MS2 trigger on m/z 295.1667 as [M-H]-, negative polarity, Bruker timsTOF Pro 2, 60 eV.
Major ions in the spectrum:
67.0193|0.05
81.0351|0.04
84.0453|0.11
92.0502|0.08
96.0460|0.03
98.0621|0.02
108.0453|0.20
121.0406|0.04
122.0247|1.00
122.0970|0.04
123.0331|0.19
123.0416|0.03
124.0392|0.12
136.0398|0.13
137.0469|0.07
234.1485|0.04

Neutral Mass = 296.1736
Precursor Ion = C15H23N2O4-
Formula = C15H24N2O4
Groups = carboxylic acid; amide
Smiles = NC(=O)CN(CCC1CCCCC1)C(=O)C1CC1C(=O)O
